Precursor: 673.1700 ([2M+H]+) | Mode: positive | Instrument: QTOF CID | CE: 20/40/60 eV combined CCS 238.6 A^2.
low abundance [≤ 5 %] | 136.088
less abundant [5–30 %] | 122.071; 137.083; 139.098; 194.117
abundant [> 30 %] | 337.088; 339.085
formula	C15H17ClN4OS
fragments	337.088 C15H18ClN4OS+; 139.098 C6H11N4+; 122.071 C6H8N3+
smiles	CC(Sc1ccc(Cl)cc1)C(=O)NCc1nnc2n1CCC2
